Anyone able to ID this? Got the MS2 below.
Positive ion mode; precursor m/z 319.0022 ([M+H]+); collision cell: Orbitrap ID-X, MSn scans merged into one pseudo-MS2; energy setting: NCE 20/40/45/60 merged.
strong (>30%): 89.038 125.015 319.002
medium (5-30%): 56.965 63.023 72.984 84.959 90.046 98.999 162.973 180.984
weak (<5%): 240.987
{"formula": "C11H6ClF3N4S", "name": "6-(2-chlorobenzyl)-3-(trifluoromethyl)[1,2,4]triazolo[3,4-b][1,3,4]thiadiazole", "smiles": "FC(F)(F)c1nnc2sc(Cc3ccccc3Cl)nn12"}
